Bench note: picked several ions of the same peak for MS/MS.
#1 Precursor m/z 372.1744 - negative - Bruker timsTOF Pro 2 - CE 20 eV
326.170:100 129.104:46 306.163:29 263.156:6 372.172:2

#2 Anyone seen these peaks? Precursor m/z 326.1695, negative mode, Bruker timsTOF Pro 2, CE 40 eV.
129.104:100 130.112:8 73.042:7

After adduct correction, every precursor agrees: 327.1762 from 372.1744 as [M+HCOO]-, 327.1768 from 326.1695 as [M-H]-.
FORMULA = C16H23F2N3O2
FRAGMENTS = from the [M-H]- precursor, 130.112 C6H14N2O-, 129.104 C6H13N2O-, 73.042 C2H5N2O-
NAME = N-tert-butyl-2-({[1-(2,5-difluorophenyl)propyl]carbamoyl}amino)acetamide
SMILES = C(C)C(NC(=O)NCC(=O)NC(C)(C)C)c1cc(F)ccc1F
